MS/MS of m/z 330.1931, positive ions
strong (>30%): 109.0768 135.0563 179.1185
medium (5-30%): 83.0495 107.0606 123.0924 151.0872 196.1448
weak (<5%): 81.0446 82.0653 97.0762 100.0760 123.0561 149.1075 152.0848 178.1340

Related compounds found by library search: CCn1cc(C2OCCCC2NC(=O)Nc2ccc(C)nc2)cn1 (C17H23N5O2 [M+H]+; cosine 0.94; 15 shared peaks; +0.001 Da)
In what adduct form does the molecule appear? [M+H]+
What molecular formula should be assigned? C17H23N5O2
Precursor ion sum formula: C17H24N5O2+
Major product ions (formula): 196.1448 C10H18N3O+, 179.1185 C10H15N2O+, 151.0872 C8H11N2O+, 135.0563 C7H7N2O+, 123.0924 C7H11N2+, 109.0768 C6H9N2+, 107.0606 C6H7N2+, 83.0495 C5H7O+
Structure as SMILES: CCn1cc(C2OCCCC2NC(=O)Nc2cnccc2C)cn1
Instrument: Bruker timsTOF Pro 2
Which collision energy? 40 eV
CCS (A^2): 178.6
